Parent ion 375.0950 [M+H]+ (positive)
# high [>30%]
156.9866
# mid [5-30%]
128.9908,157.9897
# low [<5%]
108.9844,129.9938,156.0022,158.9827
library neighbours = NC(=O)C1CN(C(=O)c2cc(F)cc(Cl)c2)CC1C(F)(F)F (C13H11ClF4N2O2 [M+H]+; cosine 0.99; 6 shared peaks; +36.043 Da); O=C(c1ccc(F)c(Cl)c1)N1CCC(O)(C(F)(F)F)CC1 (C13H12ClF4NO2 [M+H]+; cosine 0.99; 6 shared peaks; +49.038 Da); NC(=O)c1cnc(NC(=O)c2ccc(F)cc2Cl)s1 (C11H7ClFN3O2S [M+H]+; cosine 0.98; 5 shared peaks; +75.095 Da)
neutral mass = 374.0867
formula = C16H20ClFN2O3S
fragments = 128.9908 C6H3ClF+; 108.9844 C6H2Cl+
smiles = C1CC2(CCS1(=O)=NC)CN(C(=O)c1ccc(F)cc1Cl)CCO2
instrument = Bruker timsTOF Pro 2
collision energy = 60 eV
ccs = 183.3
